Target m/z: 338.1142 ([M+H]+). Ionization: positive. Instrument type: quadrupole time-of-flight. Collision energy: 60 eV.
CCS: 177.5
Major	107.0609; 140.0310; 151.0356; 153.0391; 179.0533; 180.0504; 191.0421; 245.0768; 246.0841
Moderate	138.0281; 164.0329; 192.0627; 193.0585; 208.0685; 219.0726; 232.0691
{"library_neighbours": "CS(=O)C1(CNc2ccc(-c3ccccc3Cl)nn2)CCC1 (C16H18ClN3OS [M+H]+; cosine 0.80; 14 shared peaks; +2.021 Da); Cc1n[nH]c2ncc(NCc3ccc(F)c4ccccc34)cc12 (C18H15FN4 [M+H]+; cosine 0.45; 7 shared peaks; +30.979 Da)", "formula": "C16H17F2N3OS", "fragments": "246.0841 C13H10F2N3+; 232.0691 C12H8F2N3+; 208.0685 C10H8F2N3+; 193.0585 C10H7F2N2+; 191.0421 C10H5F2N2+", "smiles": "CS(=O)C1(CNc2ccc(-c3c(F)cccc3F)nn2)CCC1"}
